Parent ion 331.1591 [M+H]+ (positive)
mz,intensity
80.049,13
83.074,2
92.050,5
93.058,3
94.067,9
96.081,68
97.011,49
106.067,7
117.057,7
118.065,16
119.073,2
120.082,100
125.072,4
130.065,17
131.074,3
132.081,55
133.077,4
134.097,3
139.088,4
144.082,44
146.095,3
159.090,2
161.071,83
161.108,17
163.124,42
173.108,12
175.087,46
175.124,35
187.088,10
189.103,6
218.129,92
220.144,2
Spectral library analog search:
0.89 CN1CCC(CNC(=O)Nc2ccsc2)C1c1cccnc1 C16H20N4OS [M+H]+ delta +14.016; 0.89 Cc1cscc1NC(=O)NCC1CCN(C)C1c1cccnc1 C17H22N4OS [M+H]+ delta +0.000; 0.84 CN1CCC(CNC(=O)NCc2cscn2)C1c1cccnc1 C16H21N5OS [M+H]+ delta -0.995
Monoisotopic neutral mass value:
330.1514
Candidate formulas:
C17H22N4OS (+1.2 ppm), C14H23ClF4N2 (+9.8 ppm), C10H23FN4O7 (-9.9 ppm); 47 CHNOPSFCl formulas within 10 ppm
Elemental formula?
C17H22N4OS
Give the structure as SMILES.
CN1CCC(CNC(=O)NCc2ccsc2)C1c1cccnc1
MS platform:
Bruker timsTOF Pro 2
Energy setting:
40 eV
CCS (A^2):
177.2
